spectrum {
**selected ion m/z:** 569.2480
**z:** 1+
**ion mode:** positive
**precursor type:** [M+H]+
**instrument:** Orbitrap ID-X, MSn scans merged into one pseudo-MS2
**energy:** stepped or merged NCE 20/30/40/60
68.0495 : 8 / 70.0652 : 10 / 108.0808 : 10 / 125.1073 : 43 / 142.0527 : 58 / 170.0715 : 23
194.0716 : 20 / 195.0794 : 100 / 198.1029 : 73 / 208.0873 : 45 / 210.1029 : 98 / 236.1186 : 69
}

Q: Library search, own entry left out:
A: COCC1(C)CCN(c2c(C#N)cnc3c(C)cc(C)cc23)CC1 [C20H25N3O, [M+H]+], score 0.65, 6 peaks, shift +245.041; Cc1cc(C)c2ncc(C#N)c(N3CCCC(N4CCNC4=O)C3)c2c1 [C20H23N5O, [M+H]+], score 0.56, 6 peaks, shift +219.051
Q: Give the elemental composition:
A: C29H31F3N6O3
Q: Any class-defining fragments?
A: 70.0652 = pyrrolinium (proline/pyrrolidine immonium)
Q: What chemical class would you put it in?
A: Benzenoids > Benzene and substituted derivatives > Benzoic acids and derivatives
Q: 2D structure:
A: O=C(NCC(=O)N1CCC(NC2CCC(O)(c3ccc(-c4ncccn4)cn3)CC2)C1)c1cccc(C(F)(F)F)c1
